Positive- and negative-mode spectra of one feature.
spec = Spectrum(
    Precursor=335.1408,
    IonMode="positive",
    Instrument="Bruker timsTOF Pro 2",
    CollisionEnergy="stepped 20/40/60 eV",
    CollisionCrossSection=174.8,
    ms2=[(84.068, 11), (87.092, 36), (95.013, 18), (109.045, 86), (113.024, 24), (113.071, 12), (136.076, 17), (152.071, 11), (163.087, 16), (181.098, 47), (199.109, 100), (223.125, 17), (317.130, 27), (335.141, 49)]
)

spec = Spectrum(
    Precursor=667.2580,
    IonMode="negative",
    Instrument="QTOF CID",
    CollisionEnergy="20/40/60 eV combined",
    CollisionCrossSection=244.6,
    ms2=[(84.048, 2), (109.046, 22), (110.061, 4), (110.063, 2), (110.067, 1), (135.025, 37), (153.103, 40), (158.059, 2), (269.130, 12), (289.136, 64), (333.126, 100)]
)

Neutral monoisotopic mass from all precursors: 334.1335 from 335.1408 as [M+H]+, 334.1326 from 667.2580 as [2M-H]-.
{"formula": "C17H19FN2O4", "fragments": "from the [M+H]+ precursor, 317.130 C17H18FN2O3+; 113.024 C5H5O3+; 109.045 C7H6F+; 95.013 C5H3O2+; 87.092 C4H11N2+", "smiles": "O=C(Cc1ccccc1F)N1CCN(C(=O)C2(C(=O)O)CC2)CC1", "name": "1-{4-[2-(2-fluorophenyl)acetyl]piperazine-1-carbonyl}cyclopropane-1-carboxylic acid"}
